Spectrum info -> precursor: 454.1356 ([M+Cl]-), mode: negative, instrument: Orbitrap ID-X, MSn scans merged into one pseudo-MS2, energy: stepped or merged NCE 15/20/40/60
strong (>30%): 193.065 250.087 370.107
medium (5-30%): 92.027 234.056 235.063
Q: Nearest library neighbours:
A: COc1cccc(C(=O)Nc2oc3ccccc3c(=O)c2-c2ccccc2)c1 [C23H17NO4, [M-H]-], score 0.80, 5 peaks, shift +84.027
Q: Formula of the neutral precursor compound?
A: C24H25N3O2S
Q: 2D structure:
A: Cc1cnc2n(c1=O)C(CC(=O)NCCC(c1ccccc1)c1ccccc1)CS2
